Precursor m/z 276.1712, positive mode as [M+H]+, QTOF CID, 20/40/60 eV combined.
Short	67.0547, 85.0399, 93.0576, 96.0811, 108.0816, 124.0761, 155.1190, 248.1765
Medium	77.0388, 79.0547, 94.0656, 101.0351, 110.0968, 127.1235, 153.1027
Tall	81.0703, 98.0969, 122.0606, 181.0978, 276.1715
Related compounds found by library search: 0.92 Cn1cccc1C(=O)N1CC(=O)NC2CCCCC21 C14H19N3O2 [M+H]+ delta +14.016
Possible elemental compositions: C15H21N3O2 (+2.0 ppm), C14H26ClNO2 (-4.7 ppm), C10H22ClN7 (+5.1 ppm), C10H21F4N3O (+6.7 ppm); 8 CHNOPSFCl formulas within 10 ppm
So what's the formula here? C15H21N3O2
Interpreted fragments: 181.0978 C9H13N2O2+, 122.0606 C7H8NO+, 98.0969 C6H12N+
RDB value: 7
Propose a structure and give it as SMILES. Cc1cc(C)c(C(=O)N2CC(=O)NC3CCCCC32)[nH]1
